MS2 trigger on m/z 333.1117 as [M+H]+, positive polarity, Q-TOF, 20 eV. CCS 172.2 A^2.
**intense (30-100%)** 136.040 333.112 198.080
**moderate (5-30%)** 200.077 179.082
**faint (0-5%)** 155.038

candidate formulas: C16H17ClN4O2 (+1.3 ppm), C21H16O4 (-1.3 ppm), C14H16N6O2S (-3.4 ppm), C11H25O7PS (-4.3 ppm), C22H12N4 (-5.3 ppm); 82 CHNOPSFCl formulas within 10 ppm
formula: C16H17ClN4O2
smiles: Cc1ccc(C(=O)N2CCN(c3ccc(Cl)cn3)CC2)c(=O)[nH]1
